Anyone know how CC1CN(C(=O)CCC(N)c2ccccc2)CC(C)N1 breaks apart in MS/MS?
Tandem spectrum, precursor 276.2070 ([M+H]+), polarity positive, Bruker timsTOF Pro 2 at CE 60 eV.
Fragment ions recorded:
strong (>30%): 91.054 [C7H7+] 115.054 [C9H7+] 117.070 [C9H9+]
weak (<5%): 70.065 [C4H8N+] 127.053 [C10H7+]
Collision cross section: 171.4
